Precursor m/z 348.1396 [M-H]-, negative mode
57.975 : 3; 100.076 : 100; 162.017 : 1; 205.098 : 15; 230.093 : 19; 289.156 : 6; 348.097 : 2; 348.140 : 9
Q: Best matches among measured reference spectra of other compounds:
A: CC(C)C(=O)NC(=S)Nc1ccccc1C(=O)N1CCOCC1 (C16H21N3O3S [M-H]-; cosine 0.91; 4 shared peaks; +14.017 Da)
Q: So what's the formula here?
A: C17H23N3O3S
Q: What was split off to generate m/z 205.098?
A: C6H9NOS
Q: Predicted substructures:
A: amide; aniline nitrogen; benzene ring; morpholine
Q: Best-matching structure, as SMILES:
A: CC(C)(C)C(=O)NC(=S)Nc1ccc(C(=O)N2CCOCC2)cc1
Q: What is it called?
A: 2,2-dimethyl-N-{[4-(morpholin-4-ylcarbonyl)phenyl]carbamothioyl}propanamide
Q: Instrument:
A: Orbitrap ID-X
Q: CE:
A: NCE 20%
